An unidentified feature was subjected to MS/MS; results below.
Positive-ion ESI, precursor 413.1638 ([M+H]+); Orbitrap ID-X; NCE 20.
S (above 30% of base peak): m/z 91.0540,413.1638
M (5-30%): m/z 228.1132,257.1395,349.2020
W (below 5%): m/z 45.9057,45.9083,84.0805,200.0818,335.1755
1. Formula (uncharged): C21H24N4O3S
2. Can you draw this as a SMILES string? CN(C1CCN(c2nc3ccccc3c(=O)n2C)C1)S(=O)(=O)Cc1ccccc1
3. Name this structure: N-methyl-N-[1-(3-methyl-4-oxo-3,4-dihydroquinazolin-2-yl)pyrrolidin-3-yl]-1-phenylmethanesulfonamide
